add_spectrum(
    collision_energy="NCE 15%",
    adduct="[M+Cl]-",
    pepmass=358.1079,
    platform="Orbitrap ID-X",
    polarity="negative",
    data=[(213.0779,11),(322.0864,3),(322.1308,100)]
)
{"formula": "C17H17N5O2", "groups": "benzene ring; imidazole", "smiles": "Cc1noc(C)c1CN1CC(O)=C(c2nc3ccccc3[nH]2)C1=N"}
